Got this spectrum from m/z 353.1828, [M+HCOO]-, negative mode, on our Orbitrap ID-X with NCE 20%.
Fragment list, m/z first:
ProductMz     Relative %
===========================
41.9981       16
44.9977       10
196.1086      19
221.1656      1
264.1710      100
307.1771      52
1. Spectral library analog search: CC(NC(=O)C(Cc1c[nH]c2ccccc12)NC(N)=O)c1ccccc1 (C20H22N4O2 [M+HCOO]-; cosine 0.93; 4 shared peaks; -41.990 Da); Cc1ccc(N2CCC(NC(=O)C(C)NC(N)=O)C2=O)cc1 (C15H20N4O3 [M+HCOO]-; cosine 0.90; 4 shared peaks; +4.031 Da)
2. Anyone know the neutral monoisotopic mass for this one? 308.1848
3. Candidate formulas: C15H24N4O3 (-0.8 ppm), C12H25FN4O4 (-4.5 ppm), C15H27ClF2N2 (+4.9 ppm); 8 CHNOPSFCl formulas within 5 ppm
4. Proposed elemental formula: C15H24N4O3
5. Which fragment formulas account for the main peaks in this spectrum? 307.1771 C15H23N4O3-, 196.1086 C9H14N3O2-, 41.9981 CNO-
6. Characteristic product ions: 41.9981 = cyanate
7. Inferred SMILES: CC(C)(C)n1cc(CNC(=O)NCC2CCC2)c(=O)[nH]c1=O
